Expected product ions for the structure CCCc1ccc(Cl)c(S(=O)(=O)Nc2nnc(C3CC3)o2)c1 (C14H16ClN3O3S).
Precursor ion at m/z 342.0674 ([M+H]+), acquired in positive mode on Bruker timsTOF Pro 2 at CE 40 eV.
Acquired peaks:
short: 89.0387 [C7H5+]; 125.0587; 151.0318 | medium: 91.0548 [C7H7+]; 153.0475; 181.0531 | tall: 115.0548 [C9H7+]; 117.0705 [C9H9+]; 125.0157 [C7H6Cl+]
CCS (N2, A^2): 178.9
